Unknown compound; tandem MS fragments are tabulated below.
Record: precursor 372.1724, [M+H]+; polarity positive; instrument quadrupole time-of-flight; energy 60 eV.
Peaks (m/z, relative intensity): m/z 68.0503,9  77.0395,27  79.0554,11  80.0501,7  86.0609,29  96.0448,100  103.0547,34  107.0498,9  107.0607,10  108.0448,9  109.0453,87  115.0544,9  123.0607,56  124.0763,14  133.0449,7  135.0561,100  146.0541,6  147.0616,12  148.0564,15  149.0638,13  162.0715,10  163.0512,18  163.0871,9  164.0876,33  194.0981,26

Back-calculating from [M+H]+, 372.1724 - 1.0073 yields a neutral mass of 371.1651 Da.
10 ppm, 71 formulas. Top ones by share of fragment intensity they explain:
C13H22FN9OS -0.2 ppm, 100%
C17H23F2N3O4 -1.5 ppm, 100%
C20H22FN3O3 +1.6 ppm, 100%
C15H23ClFN7O +3.9 ppm, 100%
Coverage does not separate C20H22FN3O3 from C17H23F2N3O4; the formula is C20H22FN3O3 (+1.6 ppm, RDBE 11).
So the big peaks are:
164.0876 C10H11FN+, loss of C10H12N2O3
123.0607 C8H8F+, loss of C12H15N3O3
109.0453 C7H6F+, loss of C13H17N3O3; fluorobenzyl
103.0547 C8H7+, loss of C12H16FN3O3
96.0448 C5H6NO+, loss of C15H17FN2O2
Fragment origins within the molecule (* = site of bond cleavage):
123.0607 *CC(*)c1ccc(F)cc1
109.0453 *C(*)c1ccc(F)cc1
What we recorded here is 6-cyclobutyl-3-{2-[2-(4-fluorophenyl)morpholin-4-yl]-2-oxoethyl}-3,4-dihydropyrimidin-4-one, with formula C20H22FN3O3 and SMILES O=C(Cn1cnc(C2CCC2)cc1=O)N1CCOC(c2ccc(F)cc2)C1.
The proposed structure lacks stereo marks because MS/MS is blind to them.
